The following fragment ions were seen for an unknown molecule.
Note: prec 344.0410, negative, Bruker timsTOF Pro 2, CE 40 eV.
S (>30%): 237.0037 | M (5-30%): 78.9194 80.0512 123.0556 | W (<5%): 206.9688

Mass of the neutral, [M-H]- basis: 344.0410 + 1.0073 = 345.0483 Da
The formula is C16H16BrN3O (+1.7 ppm, RDBE 10).
MS2 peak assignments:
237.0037 C10H10BrN2-, loss of C6H5NO
206.9688 C9H6BrN-, loss of C7H9N2O
123.0556 C6H7N2O-, loss of C10H8BrN
80.0512 C5H6N-, loss of C11H9BrN2O
78.9194 Br-, loss of C16H15N3O; bromide
Proposed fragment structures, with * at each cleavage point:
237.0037 *NCCc1c[nH]c2ccc(Br)cc12
206.9688 *Cc1c[nH]c2ccc(Br)cc12
123.0556 *NC(=O)c1cc[nH]c1C
80.0512 *c1cc[nH]c1C
Conclusion: N-[2-(5-bromo-1H-indol-3-yl)ethyl]-2-methyl-1H-pyrrole-3-carboxamide, C16H16BrN3O, Cc1[nH]ccc1C(=O)NCCc1c[nH]c2ccc(Br)cc12.
